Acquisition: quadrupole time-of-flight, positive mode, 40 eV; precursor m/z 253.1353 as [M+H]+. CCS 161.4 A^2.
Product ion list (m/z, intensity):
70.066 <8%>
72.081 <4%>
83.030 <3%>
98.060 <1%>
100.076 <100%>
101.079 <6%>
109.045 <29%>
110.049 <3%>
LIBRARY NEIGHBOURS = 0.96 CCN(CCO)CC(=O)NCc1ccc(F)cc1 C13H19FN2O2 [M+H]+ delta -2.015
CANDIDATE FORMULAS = C14H21O2P (+0.4 ppm), C13H17FN2O2 (+2.4 ppm), C16H16N2O (+7.0 ppm); 12 CHNOPSFCl formulas within 10 ppm
FORMULA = C13H17FN2O2
FRAGMENTS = 109.045 C7H6F+, 100.076 C5H10NO+, 70.066 C4H8N+
DIAGNOSTIC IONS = 109.045 = fluorobenzyl, 100.076 = methylene-morpholinium
SMILES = O=C(CN1CCOCC1)NCc1ccc(F)cc1
